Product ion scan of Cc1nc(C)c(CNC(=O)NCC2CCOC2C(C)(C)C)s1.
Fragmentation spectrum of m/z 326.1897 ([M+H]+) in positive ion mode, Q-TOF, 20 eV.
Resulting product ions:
114.0375:100[C5H8NS+] 126.0376:56[C6H8NS+] 158.1545:12[C9H20NO+] 169.0437:33[C7H9N2OS+] 198.0702:9[C8H12N3OS+] 201.1602:4[C10H21N2O2+] 326.1899:79[C16H28N3O2S+]
CCS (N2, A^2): 177.7
